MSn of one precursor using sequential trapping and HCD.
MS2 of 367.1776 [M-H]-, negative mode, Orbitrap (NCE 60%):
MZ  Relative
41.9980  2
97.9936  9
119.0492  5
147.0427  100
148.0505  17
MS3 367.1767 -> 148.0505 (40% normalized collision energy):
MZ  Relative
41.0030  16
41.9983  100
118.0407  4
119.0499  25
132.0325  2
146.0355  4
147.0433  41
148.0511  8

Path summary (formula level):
C20H23N4O3- -(C13H17NO2)-> C7H6N3O-
Formula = C20H24N4O3
Smiles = N(C(=O)COc1ccc(CNc2ccc3[nH]c(=O)[nH]c3c2)cc1)C(C)(C)C
